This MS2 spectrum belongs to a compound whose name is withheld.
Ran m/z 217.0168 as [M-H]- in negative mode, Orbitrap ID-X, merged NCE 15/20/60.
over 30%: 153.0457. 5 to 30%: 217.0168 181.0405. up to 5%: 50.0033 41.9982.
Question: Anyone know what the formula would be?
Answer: C11H7ClN2O
Question: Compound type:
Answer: Indoles and derivatives / Indoles
Question: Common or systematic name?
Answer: Streptochlorin
Question: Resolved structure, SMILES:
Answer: Clc1ncoc1-c1c[nH]c2ccccc12
Question: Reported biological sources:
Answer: Streptomyces anulatus
